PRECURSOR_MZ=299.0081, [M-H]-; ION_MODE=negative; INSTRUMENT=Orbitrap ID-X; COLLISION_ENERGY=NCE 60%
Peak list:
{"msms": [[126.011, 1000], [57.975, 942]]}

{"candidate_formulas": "C12H13ClN2OS2 (-1.4 ppm), C14H8ClF3O2 (-3.7 ppm), C20H6ClF (+3.9 ppm); 42 CHNOPSFCl formulas within 5 ppm", "formula": "C12H13ClN2OS2", "smiles": "O=C(CCSC1=NCCS1)Nc1ccccc1Cl", "name": "N-(2-chlorophenyl)-3-(4,5-dihydro-1,3-thiazol-2-ylsulfanyl)propanamide"}
